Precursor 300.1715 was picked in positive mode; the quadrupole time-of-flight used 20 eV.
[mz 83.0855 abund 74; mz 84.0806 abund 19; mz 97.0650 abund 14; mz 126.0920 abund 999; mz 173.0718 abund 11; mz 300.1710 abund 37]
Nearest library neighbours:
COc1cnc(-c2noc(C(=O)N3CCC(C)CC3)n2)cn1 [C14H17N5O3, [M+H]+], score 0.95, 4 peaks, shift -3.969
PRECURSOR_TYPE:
[M+H]+
Give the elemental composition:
C17H21N3O2
SMILES:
CCc1ccc(-c2noc(C(=O)N3CCC(C)CC3)n2)cc1
